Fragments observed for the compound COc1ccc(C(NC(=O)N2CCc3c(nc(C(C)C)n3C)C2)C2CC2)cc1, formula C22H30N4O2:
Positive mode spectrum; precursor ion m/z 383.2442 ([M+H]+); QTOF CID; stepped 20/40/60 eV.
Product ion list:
mass  norm. int.
91.055  123
105.070  36
107.050  46
119.050  51
121.065  113
128.062  34
129.070  60
131.050  59
131.086  21
133.065  23
146.073  146
151.123  25
161.097  999
206.130  33
383.245  343
Ion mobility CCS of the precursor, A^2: 193.3
